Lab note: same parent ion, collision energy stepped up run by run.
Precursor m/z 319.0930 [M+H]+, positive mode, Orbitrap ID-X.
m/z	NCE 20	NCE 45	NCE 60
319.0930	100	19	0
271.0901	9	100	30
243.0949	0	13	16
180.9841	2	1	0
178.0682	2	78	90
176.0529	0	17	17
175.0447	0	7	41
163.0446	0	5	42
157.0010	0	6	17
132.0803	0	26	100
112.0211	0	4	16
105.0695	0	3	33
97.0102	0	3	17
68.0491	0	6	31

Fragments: 271.0901 C15H15N2OS+; 243.0949 C14H15N2S+; 105.0695 C8H9+
Formula: C16H18N2OS2
Smiles: CSc1nc2c(c(=O)n1-c1cc(C)cc(C)c1)SC(C)C2
